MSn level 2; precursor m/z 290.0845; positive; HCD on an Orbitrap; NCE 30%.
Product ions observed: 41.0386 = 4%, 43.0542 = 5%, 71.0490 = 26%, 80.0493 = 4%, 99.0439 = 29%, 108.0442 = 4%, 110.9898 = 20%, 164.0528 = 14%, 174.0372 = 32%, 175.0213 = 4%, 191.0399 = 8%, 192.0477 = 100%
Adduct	[M+H-H2O]+
Precursor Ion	C15H16NO3S+
Fragments	192.0477 C10H10NOS+; 174.0372 C10H8NS+; 164.0528 C9H10NS+; 99.0439 C5H7O2+; 71.0490 C4H7O+
Formula	C15H17NO4S
Rdbe	8
Smiles	C1COCC1C(=O)NCC(O)c1ccc(-c2cccs2)o1
